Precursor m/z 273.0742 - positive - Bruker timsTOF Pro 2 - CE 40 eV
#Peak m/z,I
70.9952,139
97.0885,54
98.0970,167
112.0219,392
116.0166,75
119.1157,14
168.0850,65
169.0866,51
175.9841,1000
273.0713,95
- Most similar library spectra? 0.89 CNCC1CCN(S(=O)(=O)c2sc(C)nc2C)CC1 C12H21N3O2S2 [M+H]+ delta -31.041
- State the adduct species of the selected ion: [M+H-NH3]+
- Identify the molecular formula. C11H19N3O2S2
- Exercise: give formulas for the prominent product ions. 175.9841 C5H6NO2S2+, 116.0166 C4H6NOS+, 112.0219 C5H6NS+, 98.0970 C6H12N+, 97.0885 C6H11N+
- Identify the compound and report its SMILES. Cc1nc(C)c(S(=O)(=O)N2CCC(CN)CC2)s1
